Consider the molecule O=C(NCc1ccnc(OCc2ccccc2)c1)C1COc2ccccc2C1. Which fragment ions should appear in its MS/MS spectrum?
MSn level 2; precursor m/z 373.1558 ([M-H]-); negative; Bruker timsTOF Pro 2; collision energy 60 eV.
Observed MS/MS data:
133.066/1000 (C9H9O-); 131.051/77 (C9H7O-); 121.040/81 (C6H5N2O-); 119.051/105 (C8H7O-); 117.035/47 (C8H5O-); 115.056/29 (C9H7-); 107.049/45 (C7H7O-); 107.037/48 (C6H5NO-); 106.042/47 (C7H6O-); 94.029/29 (C5H4NO-)
Collision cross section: 204.3
